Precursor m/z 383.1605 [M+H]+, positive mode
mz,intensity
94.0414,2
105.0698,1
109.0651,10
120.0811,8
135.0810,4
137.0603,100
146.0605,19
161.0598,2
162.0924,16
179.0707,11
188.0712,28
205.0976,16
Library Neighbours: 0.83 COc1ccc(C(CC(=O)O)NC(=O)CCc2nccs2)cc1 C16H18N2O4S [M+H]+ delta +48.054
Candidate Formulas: C21H22N2O5 (+0.9 ppm), C16H28ClF5S (+3.1 ppm), C17H24FN4O3P (-9.9 ppm); 110 CHNOPSFCl formulas within 10 ppm
Formula: C21H22N2O5
Fragments: 188.0712 C11H10NO2+; 146.0605 C9H8NO+; 137.0603 C8H9O2+
Groups: carboxylic acid; amide; methoxy; benzene ring
Smiles: COc1ccc(C(CC(=O)O)NC(=O)c2ccc3c(c2)CCN3C(C)=O)cc1
Instrument: Bruker timsTOF Pro 2
Collision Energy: 40 eV
Ccs: 197.9
